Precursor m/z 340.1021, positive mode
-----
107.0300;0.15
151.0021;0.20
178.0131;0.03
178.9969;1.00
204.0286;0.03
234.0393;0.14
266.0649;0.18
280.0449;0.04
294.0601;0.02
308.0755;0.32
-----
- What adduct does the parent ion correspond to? [M+H]+
- Formula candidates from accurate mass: C11H21F4NO2S2 (-0.5 ppm), C16H18FNO4S (+2.3 ppm), C9H18F4N3O4P (-6.7 ppm), C10H18ClF4N3O3 (-7.3 ppm), C9H10F5N9 (-9.2 ppm); 74 CHNOPSFCl formulas within 10 ppm
- Write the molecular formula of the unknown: C16H18FNO4S
- Main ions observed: 308.0755 C15H15FNO3S+, 266.0649 C13H13FNO2S+, 178.9969 C9H4FOS+
- SMILES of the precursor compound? CCOC(=O)C(CCOC)NC(=O)c1cc2cc(F)ccc2s1
- MS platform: Bruker timsTOF Pro 2
- Energy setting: 20/40/60 eV combined
- CCS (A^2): 178.0
